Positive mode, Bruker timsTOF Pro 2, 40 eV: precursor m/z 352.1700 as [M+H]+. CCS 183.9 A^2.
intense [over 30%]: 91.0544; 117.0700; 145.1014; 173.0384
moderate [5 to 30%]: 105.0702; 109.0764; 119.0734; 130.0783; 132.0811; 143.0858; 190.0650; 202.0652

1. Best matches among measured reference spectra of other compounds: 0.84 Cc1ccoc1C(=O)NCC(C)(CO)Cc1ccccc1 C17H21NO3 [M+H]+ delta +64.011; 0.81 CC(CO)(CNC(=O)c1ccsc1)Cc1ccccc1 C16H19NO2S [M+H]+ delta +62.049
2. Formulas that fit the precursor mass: C10H25N9OS2 (+1.1 ppm), C17H25N3O3S (+3.0 ppm), C12H26ClN7OS (+5.5 ppm); 48 CHNOPSFCl formulas within 10 ppm
3. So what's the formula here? C17H25N3O3S
4. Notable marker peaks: 91.0544 = benzyl/tropylium
5. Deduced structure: CCn1cc(S(=O)(=O)NCC(CC(C)O)c2ccccc2)nc1C
6. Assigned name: 1-ethyl-N-(4-hydroxy-2-phenylpentyl)-2-methyl-1H-imidazole-4-sulfonamide
